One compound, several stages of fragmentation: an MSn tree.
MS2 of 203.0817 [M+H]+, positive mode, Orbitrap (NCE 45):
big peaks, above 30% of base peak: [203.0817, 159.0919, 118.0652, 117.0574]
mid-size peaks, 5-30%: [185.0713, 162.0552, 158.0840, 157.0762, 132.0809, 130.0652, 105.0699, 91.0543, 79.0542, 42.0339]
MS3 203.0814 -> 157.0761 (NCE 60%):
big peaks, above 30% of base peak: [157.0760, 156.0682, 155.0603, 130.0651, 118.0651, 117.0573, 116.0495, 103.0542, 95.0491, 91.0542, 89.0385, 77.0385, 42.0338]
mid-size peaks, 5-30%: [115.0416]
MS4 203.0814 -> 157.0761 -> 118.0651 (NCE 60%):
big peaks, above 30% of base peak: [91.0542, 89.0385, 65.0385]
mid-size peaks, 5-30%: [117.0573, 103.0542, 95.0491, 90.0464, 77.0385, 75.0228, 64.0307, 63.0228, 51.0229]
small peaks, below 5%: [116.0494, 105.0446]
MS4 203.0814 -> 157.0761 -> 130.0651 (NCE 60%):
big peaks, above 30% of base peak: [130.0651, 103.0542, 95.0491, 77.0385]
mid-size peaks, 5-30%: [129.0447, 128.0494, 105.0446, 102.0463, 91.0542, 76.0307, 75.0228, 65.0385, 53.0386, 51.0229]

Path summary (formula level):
C11H11N2O2+ -(CH2O2)-> C10H9N2+ -(C2HN)-> C8H8N+
C11H11N2O2+ -(CH2O2)-> C10H9N2+ -(CHN)-> C9H8N+
Chemical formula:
C11H10N2O2
Report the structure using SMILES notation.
Cc1cc(-n2ccnc2)ccc1C(=O)O
